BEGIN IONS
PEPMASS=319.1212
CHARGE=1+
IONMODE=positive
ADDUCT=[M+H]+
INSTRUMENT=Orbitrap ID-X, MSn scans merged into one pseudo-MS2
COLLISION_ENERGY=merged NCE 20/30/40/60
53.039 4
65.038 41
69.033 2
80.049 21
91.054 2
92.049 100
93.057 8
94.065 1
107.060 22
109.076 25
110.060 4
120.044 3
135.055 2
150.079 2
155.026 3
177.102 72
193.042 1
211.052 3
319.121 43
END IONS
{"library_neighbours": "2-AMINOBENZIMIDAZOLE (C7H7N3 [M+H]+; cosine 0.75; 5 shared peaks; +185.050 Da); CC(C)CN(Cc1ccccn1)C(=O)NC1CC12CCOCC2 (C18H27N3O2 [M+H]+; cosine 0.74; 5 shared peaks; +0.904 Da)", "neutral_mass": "318.1135", "formula": "C17H19ClN2O2", "smiles": "Cc1cc(Cl)ccc1OCCCC(=O)NCc1cccnc1"}
